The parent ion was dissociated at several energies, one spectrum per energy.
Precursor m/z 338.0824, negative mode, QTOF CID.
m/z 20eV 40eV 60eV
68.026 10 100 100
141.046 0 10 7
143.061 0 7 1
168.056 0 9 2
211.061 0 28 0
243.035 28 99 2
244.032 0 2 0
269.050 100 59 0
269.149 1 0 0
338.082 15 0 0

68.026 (C2H2N3-) becomes the base peak at high energy, while 269.050 (C13H9N4OS-) holds that role at low energy.
{"adduct": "[M-H]-", "fragments": "269.050 C13H9N4OS-; 243.035 C11H7N4OS-; 211.061 C11H7N4O-; 68.026 C2H2N3-", "formula": "C15H13N7OS", "smiles": "O=c1[nH]c(SCCn2cncn2)nc2c1cnn2-c1ccccc1"}
